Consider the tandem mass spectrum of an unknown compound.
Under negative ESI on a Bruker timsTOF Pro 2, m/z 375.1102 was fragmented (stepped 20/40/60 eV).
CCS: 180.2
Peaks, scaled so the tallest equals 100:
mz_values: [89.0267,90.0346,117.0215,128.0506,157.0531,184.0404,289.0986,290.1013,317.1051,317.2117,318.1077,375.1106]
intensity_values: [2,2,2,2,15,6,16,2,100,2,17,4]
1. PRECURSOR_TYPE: [M-H]-
2. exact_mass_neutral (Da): 376.1172
3. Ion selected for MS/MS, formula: C20H15N4O4-
4. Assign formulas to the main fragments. 317.1051 C18H13N4O2-; 184.0404 C11H6NO2-; 157.0531 C8H5N4-
5. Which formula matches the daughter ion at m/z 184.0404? C11H6NO2-
6. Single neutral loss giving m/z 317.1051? C2H2O2
7. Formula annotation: C20H16N4O4
8. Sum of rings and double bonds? 15
9. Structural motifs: carboxylic acid, amide, benzene ring
10. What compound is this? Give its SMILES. N(C(=O)c1ccc2c(c1)nnn2C)c1ccc(OCC(=O)O)c2ccccc12
